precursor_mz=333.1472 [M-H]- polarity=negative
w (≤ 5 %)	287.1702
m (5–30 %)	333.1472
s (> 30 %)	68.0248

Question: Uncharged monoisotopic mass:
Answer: 334.1542
Question: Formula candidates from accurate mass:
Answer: C20H21F3O (+0.1 ppm), C18H18N6O (+0.8 ppm), C18H26N2S2 (+2.2 ppm), C17H28ClFOS (+3.4 ppm); 25 CHNOPSFCl formulas within 5 ppm
Question: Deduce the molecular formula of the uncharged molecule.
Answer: C18H18N6O
Question: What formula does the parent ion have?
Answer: C18H17N6O-
Question: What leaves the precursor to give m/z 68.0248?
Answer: C16H15N3O
Question: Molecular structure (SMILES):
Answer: Cc1ncc(C(=O)Nc2ccc(Cn3cncn3)cc2)c(C2CC2)n1
Question: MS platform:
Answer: Orbitrap ID-X
Question: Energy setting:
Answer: NCE 20%
